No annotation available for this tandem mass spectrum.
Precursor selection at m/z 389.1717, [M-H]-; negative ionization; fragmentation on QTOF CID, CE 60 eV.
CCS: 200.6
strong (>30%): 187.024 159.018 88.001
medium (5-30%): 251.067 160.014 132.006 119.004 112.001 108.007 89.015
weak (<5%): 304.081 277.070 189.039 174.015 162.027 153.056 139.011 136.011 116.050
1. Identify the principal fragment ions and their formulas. 187.024 C6H2F3N4-
2. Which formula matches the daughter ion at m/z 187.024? C6H2F3N4-
3. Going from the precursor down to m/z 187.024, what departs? C13H18N2
4. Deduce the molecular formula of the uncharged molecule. C19H21F3N6
5. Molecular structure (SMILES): c1(CN2CCCCC2)ccc(CNc2ccc3nnc(C(F)(F)F)n3n2)cc1
